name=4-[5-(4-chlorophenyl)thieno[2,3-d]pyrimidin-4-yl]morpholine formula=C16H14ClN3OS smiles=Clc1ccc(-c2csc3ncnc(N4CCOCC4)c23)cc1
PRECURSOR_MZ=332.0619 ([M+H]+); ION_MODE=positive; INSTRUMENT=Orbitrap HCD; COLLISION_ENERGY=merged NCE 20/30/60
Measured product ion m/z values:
mz:44.049 int:0.040 C2H6N+
mz:199.045 int:0.030
mz:212.040 int:0.020 C12H8N2S+
mz:219.998 int:0.062
mz:225.048 int:0.025
mz:226.056 int:0.021
mz:247.009 int:0.050 C12H8ClN2S+
mz:260.005 int:0.023 C12H7ClN3S+
mz:261.025 int:0.239
mz:288.036 int:0.122 C14H11ClN3S+
mz:332.062 int:1.000 C16H15ClN3OS+
